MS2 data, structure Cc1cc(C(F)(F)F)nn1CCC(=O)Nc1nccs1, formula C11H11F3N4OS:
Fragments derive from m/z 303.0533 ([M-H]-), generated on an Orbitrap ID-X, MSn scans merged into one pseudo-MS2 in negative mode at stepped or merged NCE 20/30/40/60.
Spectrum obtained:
over 30%: 149.0332 [C5H4F3N2-]; 81.0145
5 to 30%: 129.0271 [C5H3F2N2-]; 101.0209; 95.0251; 153.0126 [C6H5N2OS-]
up to 5%: 97.9944 [C3H2N2S-]; 303.0530 [C11H10F3N4OS-]; 41.0143; 65.0144; 126.0019 [C5H4NOS-]
